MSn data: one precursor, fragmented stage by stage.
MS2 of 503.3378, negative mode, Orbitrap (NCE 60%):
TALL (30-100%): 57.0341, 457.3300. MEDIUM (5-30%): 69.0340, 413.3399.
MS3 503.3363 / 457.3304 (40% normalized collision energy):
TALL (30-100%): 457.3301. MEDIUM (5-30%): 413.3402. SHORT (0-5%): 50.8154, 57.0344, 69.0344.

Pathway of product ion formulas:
C30H47O6-, minus CH2O2 gives C29H45O4-
adduct	[M+HCOO]-
formula	C29H46O4
name	Platanic acid
smiles	CC(=O)C1CCC2(C(=O)O)CCC3(C)C(CCC4C5(C)CCC(O)C(C)(C)C5CCC43C)C12
